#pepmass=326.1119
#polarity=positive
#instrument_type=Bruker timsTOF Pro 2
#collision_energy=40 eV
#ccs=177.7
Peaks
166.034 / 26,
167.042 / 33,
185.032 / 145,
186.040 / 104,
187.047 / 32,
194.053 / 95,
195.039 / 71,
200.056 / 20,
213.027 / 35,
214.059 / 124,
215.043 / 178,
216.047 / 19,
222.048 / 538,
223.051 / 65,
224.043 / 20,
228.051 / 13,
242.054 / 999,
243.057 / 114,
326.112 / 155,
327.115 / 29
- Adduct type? [M+H]+
- Give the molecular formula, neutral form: C15H14F3N3O2
- Fragment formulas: 242.054 C10H7F3N3O+; 222.048 C10H6F2N3O+; 215.043 C9H6F3N2O+; 214.059 C9H7F3N3+; 213.027 C9H4F3N2O+; 194.053 C9H6F2N3+; 186.040 C8H5F3N2+; 185.032 C8H4F3N2+
- Top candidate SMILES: C12(CCCO1)CN(C(=O)c1ccc3nc(C(F)(F)F)cn3c1)C2
